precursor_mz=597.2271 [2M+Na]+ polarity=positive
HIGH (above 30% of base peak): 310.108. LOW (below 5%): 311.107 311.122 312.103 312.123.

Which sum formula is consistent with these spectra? C13H21NO4S
double_bond_equivalents: 4
Which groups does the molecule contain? alcohol; sulfonamide; benzene ring
Top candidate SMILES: Cc1cc(C)c(S(=O)(=O)N(CCO)CCO)cc1C
Which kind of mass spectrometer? Bruker timsTOF Pro 2
Energy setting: 40 eV
CCS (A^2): 241.2
